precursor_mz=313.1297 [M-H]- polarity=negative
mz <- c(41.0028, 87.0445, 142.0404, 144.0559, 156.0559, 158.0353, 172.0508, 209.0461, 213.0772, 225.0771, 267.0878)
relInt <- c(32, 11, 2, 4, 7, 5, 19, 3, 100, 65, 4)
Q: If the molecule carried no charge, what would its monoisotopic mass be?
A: 314.1379
Q: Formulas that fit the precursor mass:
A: C10H19N8O2P (+0.4 ppm), C16H26O2S2 (-1.4 ppm), C16H18N4O3 (-2.9 ppm), C10H23ClN4O5 (+4.1 ppm), C9H23N4O6P (+4.6 ppm); 20 CHNOPSFCl formulas within 5 ppm
Q: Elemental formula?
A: C16H18N4O3
Q: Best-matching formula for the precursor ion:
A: C16H17N4O3-
Q: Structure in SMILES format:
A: C(Cc1c(C)[nH]n(-c2nc3ccccc3[nH]2)c1=O)C(=O)OCC
Q: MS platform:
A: Orbitrap ID-X
Q: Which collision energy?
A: 45% (normalized)
